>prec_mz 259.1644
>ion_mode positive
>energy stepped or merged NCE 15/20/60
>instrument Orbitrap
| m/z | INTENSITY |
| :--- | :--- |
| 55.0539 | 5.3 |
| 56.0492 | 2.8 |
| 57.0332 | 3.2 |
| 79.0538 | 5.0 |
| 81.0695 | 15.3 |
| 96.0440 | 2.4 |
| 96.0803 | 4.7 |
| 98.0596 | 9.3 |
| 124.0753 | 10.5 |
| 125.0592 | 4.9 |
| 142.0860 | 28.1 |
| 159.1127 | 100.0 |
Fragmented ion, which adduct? [M+H]+. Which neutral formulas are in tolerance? C13H23FN2S (+2.0 ppm), C12H22N2O4 (-3.2 ppm). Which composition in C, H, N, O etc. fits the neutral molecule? C12H22N2O4. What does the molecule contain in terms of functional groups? lactam; alcohol; carbamate. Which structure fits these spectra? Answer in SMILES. C(C(CO)NC(=O)OC(C)(C)C)C1CCNC1=O.
